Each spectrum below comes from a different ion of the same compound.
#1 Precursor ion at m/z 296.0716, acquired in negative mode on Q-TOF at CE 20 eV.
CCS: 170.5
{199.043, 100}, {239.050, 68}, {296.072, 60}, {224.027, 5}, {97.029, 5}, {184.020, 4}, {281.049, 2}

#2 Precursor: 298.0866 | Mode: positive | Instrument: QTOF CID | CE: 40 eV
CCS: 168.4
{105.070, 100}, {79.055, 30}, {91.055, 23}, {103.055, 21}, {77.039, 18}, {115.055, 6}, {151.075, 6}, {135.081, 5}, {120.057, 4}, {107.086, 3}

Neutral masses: 297.0789 from 296.0716 as [M-H]-, 297.0793 from 298.0866 as [M+H]+.
FORMULA: C12H15N3O4S
FRAGMENTS: from the [M-H]- precursor, 199.043 C9H11O3S-
SMILES: COc1c(C)cc(S(=O)(=O)Nc2nnc(C)o2)cc1C
